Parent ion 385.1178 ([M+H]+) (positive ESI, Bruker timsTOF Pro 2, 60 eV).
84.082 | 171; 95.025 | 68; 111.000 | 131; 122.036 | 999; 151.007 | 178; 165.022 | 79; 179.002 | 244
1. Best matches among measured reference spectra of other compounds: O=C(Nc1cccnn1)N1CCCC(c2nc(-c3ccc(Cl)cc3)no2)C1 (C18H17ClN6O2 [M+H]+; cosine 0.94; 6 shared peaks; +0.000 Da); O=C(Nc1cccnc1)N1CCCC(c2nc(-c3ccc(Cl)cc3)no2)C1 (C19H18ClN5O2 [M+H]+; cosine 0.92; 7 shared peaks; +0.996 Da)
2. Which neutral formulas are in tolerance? C18H17ClN6O2 (+1.0 ppm), C13H22FN2O8P (+1.9 ppm), C15H21ClN6O2S (-7.8 ppm), C18H16N4O6 (+9.2 ppm); 158 CHNOPSFCl formulas within 10 ppm
3. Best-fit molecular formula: C18H17ClN6O2
4. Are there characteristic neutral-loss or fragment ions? 84.082 = tetrahydropyridinium (piperidine type)
5. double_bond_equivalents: 13
6. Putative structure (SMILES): O=C(Nc1ccncn1)N1CCCC(c2nc(-c3ccc(Cl)cc3)no2)C1
